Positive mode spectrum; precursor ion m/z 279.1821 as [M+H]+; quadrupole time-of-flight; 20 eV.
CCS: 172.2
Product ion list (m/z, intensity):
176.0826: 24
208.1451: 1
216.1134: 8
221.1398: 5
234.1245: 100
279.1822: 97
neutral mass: 278.1743
precursor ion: C14H23N4O2+
fragments: 234.1245 C12H16N3O2+; 221.1398 C11H17N4O+; 216.1134 C12H14N3O+; 176.0826 C9H10N3O+
neutral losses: C2H7N (dimethylamine or ethylamine) to 234.1245
formula: C14H22N4O2
rdbe: 6
groups: urea; pyridine; morpholine
smiles: CCNC(=O)Nc1ccc(N2CC(C)OC(C)C2)nc1
